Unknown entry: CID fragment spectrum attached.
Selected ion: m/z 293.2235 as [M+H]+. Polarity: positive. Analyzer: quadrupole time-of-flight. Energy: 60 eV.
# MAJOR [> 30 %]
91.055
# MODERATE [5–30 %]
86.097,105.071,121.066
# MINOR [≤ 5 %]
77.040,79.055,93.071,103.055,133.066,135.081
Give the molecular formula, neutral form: C17H28N2O2
Tentative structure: COc1ccccc1CC(C)(C)NC(=O)CN(C)C(C)C
